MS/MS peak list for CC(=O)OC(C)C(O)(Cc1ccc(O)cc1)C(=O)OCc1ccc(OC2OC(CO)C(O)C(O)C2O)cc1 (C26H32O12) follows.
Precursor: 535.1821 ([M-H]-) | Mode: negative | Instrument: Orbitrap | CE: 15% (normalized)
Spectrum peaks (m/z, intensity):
S [30-100%]:
267.0859
M [5-30%]:
163.0764 [C10H11O2-]
W [0-5%]:
429.1379
